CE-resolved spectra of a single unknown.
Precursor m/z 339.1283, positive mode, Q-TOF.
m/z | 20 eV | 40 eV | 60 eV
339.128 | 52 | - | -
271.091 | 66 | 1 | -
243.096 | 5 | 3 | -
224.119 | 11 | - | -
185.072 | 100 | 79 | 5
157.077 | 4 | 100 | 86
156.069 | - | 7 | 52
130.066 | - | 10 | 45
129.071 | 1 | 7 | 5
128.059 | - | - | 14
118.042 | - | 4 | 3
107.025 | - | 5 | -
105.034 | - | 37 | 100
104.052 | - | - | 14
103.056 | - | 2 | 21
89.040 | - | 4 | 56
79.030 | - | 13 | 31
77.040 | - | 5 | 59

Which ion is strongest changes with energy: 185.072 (C11H9N2O+) at the low end, 105.034 (C7H5O+) at the high end.
adduct	[M+H]+
fragments	271.091 C15H15N2OS+; 224.119 C14H14N3+; 185.072 C11H9N2O+; 157.077 C10H9N2+; 156.069 C10H8N2+; 130.066 C9H8N+; 105.034 C7H5O+; 103.056 C8H7+
formula	C18H18N4OS
smiles	C(=O)(c1ccc(Cn2cccn2)cc1)N(c1nc(C)cs1)C1CC1
